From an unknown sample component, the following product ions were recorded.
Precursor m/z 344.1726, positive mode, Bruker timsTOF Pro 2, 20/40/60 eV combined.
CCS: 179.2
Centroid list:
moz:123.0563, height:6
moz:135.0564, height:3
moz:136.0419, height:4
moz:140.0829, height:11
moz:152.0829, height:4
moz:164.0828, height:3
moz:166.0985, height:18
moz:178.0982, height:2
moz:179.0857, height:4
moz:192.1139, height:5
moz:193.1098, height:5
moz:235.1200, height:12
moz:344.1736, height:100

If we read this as [M+H]+, the neutral should be 344.1726 - 1.0073 = 343.1653 Da.
With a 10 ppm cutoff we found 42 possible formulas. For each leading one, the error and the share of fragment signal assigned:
C17H21N5O3 +2.6 ppm, 100%
C11H22N9O2P +5.6 ppm, 100%
C14H25N5O3S -7.2 ppm, 100%
C12H19F2N9O -8.0 ppm, 100%
Coverage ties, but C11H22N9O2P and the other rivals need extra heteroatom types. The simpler C17H21N5O3 is right (+2.6 ppm; RDBE 10).
Taking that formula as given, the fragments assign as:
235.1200 C11H15N4O2+, loss of C6H7NO
193.1098 C9H13N4O+, loss of C8H9NO2
166.0985 C8H12N3O+, loss of C9H10N2O2
140.0829 C6H10N3O+, loss of C11H12N2O2
123.0563 C6H7N2O+, loss of C11H15N3O2
Note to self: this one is COc1cc(C)nc(N2CCN(C(=O)c3cc(C4CC4)on3)CC2)n1, C17H21N5O3.
